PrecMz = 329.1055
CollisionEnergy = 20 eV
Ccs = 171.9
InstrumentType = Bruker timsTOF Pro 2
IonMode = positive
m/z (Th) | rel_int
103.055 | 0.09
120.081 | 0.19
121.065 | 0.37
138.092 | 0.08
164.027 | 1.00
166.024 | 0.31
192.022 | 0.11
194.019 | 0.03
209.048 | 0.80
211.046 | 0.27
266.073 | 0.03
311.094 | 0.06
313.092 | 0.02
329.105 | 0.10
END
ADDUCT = [M+H]+
FORMULA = C18H17ClN2O2
NAME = 2-(5-chloro-1H-indol-3-yl)-N-(2-hydroxy-1-phenylethyl)acetamide
SMILES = O=C(Cc1c[nH]c2ccc(Cl)cc12)NC(CO)c1ccccc1
